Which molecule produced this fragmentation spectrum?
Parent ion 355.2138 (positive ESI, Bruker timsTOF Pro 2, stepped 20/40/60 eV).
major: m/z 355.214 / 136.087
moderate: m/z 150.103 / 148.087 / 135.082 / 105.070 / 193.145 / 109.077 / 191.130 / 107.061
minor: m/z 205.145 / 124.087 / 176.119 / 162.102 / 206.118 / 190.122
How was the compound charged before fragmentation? [M+H]+. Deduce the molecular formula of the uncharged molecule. C20H26N4O2. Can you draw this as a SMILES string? Cc1cc(C)cc(OCC(=O)N2CCN(c3nc(C)cnc3C)CC2)c1.
